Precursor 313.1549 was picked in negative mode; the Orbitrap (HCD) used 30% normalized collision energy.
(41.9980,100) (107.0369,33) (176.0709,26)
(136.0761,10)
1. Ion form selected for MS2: [M-H]-
2. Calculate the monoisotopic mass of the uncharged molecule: 314.1630
3. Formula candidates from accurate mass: C14H26F3O2P (-0.2 ppm), C10H26N4O5S (-0.7 ppm), C13H22F4N2O2 (+1.4 ppm), C18H22N2O3 (-2.8 ppm), C11H22N8OS (-4.9 ppm); 17 CHNOPSFCl formulas within 5 ppm
4. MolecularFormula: C18H22N2O3
5. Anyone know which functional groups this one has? alcohol; urea; benzene ring
6. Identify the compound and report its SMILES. CCOc1ccc(NC(=O)NCC(C)(O)c2ccccc2)cc1
7. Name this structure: 1-(4-ethoxyphenyl)-3-(2-hydroxy-2-phenylpropyl)urea
